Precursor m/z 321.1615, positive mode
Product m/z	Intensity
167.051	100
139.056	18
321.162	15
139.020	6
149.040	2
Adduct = [M+H]+
Candidate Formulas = C17H21FN2O3 (+1.9 ppm), C16H26ClFO3 (-3.8 ppm), C13H25F4O2P (+4.4 ppm), C17H21F5 (-6.6 ppm); 33 CHNOPSFCl formulas within 10 ppm
Formula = C17H21FN2O3
Rdbe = 8
Smiles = CCOc1c(F)cccc1C(=O)N1CCCC2C(=O)N(C)CC21
Instrument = Bruker timsTOF Pro 2
Collision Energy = 20 eV
Ccs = 171.5
